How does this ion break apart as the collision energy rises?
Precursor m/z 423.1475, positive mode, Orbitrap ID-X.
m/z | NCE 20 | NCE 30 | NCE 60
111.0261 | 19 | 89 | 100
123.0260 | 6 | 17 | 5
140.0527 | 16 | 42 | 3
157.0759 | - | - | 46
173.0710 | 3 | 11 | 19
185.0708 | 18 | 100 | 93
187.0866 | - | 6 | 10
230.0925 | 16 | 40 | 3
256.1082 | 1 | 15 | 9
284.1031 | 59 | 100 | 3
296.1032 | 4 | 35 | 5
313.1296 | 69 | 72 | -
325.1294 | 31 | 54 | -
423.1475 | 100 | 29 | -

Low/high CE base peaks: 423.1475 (C22H23N4O3S+) / 111.0261 (C6H7S+).
Q: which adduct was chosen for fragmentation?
[M+H]+
Formula:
C22H22N4O3S
Best-matching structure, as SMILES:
O=C1CC(C(=O)N2CCc3nc4ccccn4c(=O)c3C2)CN1CCc1cccs1
